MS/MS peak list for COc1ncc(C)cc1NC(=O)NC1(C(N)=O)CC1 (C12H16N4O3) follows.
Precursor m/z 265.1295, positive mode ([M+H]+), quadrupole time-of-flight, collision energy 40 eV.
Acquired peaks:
m/z=165.066 | h=56 | annotation=C8H9N2O2+; m/z=150.043 | h=100 | annotation=C7H6N2O2+; m/z=137.072 | h=6 | annotation=C7H9N2O+; m/z=133.041 | h=6 | annotation=C7H5N2O+; m/z=124.063 | h=10 | annotation=C6H8N2O+; m/z=122.047 | h=3 | annotation=C6H6N2O+; m/z=109.076 | h=4 | annotation=C6H9N2+; m/z=106.052 | h=6 | annotation=C6H6N2+; m/z=105.045 | h=6 | annotation=C6H5N2+; m/z=92.049 | h=2 | annotation=C6H6N+
m/z=78.034 | h=2 | annotation=C5H4N+
Ion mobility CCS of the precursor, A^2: 160.4
